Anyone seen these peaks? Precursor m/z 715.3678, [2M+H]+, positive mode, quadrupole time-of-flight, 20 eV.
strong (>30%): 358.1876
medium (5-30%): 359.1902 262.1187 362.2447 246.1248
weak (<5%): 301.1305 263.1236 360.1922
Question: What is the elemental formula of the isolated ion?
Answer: C36H47N10O6+
Question: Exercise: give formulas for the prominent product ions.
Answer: 358.1876 C18H24N5O3+, 262.1187 C13H16N3O3+, 246.1248 C13H16N3O2+
Question: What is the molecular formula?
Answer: C18H23N5O3
Question: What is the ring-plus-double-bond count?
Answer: 10
Question: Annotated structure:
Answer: Cc1ocnc1CNC(=O)C1CC(=O)N(C2CC2)C1c1cnn(C)c1C
